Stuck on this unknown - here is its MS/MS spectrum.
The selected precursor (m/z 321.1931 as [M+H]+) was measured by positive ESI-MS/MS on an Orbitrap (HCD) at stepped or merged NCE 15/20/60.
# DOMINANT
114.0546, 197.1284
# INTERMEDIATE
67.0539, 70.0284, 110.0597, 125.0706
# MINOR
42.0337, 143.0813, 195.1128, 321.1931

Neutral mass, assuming [M+H]+: 321.1931 - 1.0073 = 320.1858 Da.
8 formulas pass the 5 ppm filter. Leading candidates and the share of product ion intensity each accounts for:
C13H25FN4O4 -0.5 ppm, 99%
C14H29N2O4P -2.1 ppm, 99%
C16H24N4O3 +3.1 ppm, 100%
Fragment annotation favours C16H24N4O3, with a +3.1 ppm error and RDBE of 7.
Fragments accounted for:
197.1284 C10H17N2O2+, loss of C6H8N2O
114.0546 C5H8NO2+, loss of C11H17N3O
110.0597 C6H8NO+, loss of C10H17N3O2
70.0284 C3H4NO+, loss of C13H21N3O2
67.0539 C5H7+, loss of C11H18N4O3
Solution: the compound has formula C16H24N4O3 and SMILES CCc1cnc(OC2CCN(C(=O)N3CCOCC3)CC2)nc1.
